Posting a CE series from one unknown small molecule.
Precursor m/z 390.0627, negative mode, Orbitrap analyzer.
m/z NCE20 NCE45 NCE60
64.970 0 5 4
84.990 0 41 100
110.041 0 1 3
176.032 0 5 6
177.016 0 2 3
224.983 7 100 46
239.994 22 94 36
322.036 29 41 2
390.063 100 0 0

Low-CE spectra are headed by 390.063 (C16H15F3NO5S-); high-CE spectra are headed by 84.990 (CF3O-).
Adduct	[M-H]-
Formula	C16H16F3NO5S
Smiles	c1ccc(C(O)(CNS(=O)(=O)c2ccc(OC(F)(F)F)cc2)C2CC2)o1
